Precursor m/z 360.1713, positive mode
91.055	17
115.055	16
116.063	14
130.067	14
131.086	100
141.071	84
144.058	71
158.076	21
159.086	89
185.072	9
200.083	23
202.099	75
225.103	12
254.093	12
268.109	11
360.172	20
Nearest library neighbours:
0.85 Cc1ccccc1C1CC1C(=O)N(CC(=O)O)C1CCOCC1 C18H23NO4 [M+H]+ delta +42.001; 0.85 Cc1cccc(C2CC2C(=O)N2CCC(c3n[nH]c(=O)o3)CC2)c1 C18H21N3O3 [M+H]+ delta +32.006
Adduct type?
[M+H]+
Which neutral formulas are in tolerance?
C9H20F3N9O3 (-0.3 ppm), C22H21N3O2 (+1.8 ppm), C12H28ClFN5O2P (-3.6 ppm), C17H21F4N3O (+5.4 ppm); 66 CHNOPSFCl formulas within 10 ppm
Proposed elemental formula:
C22H21N3O2
Identify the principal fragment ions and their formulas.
202.099 C11H12N3O+; 141.071 C11H9+; 131.086 C10H11+
Are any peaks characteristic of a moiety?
91.055 = benzyl/tropylium
Degrees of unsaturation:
14
Report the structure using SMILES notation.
Cc1cccc(C2CC2C(=O)Nc2ccc(Oc3nccc(C)n3)cc2)c1
Which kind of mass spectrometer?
Bruker timsTOF Pro 2
CE:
40 eV
Collision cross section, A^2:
208.6
